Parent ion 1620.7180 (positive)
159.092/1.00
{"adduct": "[M+H]+", "formula": "C72H101N17O26", "precursor_ion": "C72H102N17O26+", "fragments": "159.092 C10H11N2+", "smiles": "CCCCCCCCCC(=O)NC(Cc1c[nH]c2ccccc12)C(=O)NC(CC(N)=O)C(=O)NC(CC(=O)O)C(=O)NC1C(=O)NCC(=O)NC(CCCN)C(=O)NC(CC(=O)O)C(=O)NC(C)C(=O)NC(CC(=O)O)C(=O)NCC(=O)NC(CO)C(=O)NC(C(C)CC(=O)O)C(=O)NC(CC(=O)c2ccccc2N)C(=O)OC1C", "name": "Daptomycin", "main_genus": "Streptomyces", "instrument": "Orbitrap ID-X", "collision_energy": "NCE 60"}
